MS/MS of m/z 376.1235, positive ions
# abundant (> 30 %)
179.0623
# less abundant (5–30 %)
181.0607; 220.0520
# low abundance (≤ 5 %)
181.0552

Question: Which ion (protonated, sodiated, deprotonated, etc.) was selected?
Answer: [M+Na]+
Question: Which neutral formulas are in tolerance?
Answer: C15H23N5OS2 (-0.3 ppm), C9H20ClF4N7O (-3.2 ppm), C14H27NO5S2 (+3.4 ppm), C16H24N3O2PS (+4.5 ppm), C13H23NO10 (+5.9 ppm); 66 CHNOPSFCl formulas within 10 ppm
Question: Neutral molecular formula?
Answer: C15H23N5OS2
Question: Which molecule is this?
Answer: 1-ethyl-3-[5-(pentan-3-yl)-1,3,4-thiadiazol-2-yl]-1-[2-(1,3-thiazol-2-yl)ethyl]urea
Question: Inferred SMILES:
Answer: CCC(CC)c1nnc(NC(=O)N(CC)CCc2nccs2)s1
Question: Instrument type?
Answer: Bruker timsTOF Pro 2
Question: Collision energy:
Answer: 20 eV
Question: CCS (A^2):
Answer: 195.0
